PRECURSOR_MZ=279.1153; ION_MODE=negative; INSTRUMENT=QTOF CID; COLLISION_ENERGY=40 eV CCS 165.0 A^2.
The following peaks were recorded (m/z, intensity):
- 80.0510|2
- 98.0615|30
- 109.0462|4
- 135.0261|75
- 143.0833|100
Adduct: [M-H]-
Formula: C14H17FN2O3
Smiles: NC(=O)C1(O)CCCN(C(=O)Cc2cccc(F)c2)C1
